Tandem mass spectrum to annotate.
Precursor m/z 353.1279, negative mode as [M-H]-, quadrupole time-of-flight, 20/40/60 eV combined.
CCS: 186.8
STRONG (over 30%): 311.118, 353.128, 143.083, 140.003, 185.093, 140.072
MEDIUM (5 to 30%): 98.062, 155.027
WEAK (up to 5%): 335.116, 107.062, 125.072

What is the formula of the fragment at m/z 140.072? C7H10NO2-. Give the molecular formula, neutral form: C17H23ClN2O4. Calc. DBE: 7. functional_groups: amide; alcohol; methoxy; benzene ring; piperidine; aryl chloride. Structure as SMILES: COc1ccc(CCNC(=O)C2(O)CCCN(C(C)=O)C2)c(Cl)c1.
